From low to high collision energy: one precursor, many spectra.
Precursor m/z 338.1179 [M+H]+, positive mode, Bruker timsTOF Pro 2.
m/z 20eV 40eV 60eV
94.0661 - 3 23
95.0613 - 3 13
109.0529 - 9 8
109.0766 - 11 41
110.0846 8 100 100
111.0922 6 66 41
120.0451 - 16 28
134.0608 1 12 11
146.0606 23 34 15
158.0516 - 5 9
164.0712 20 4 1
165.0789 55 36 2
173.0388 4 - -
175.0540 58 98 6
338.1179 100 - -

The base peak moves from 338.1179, C15H20N3O4S+, at the lowest energy to 110.0846, C6H10N2+, at the highest.
Fragments	165.0789 C9H11NO2+; 164.0712 C9H10NO2+; 146.0606 C9H8NO+; 134.0608 C8H8NO+; 120.0451 C7H6NO+; 111.0922 C6H11N2+; 110.0846 C6H10N2+; 109.0766 C6H9N2+
Formula	C15H19N3O4S
Smiles	Cn1nc(C)c(S(=O)(=O)N2CC(CO)Oc3ccccc32)c1C
Name	{4-[(1,3,5-trimethyl-1H-pyrazol-4-yl)sulfonyl]-3,4-dihydro-2H-1,4-benzoxazin-2-yl}methanol
